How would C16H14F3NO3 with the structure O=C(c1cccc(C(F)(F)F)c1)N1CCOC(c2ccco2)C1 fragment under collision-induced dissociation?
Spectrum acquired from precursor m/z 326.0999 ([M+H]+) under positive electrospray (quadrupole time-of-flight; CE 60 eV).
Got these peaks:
- ABUNDANT (> 30 %): 145.027
- LESS ABUNDANT (5–30 %): 173.025
- LOW ABUNDANCE (≤ 5 %): 95.030
Ion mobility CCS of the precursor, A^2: 167.7
